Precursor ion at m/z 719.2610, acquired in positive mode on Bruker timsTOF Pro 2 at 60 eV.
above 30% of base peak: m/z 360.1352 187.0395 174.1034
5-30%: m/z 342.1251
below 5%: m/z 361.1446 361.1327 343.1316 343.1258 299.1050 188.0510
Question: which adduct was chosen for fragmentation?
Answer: [2M+H]+
Question: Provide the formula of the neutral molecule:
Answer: C21H17N3O3
Question: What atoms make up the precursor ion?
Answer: C42H35N6O6+
Question: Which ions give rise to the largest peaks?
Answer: 360.1352 C21H18N3O3+; 342.1251 C21H16N3O2+; 187.0395 C11H7O3+; 174.1034 C10H12N3+
Question: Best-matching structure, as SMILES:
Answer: Cc1ccc(-c2ncc[nH]2)cc1NC(=O)c1c(C)c2ccccc2oc1=O
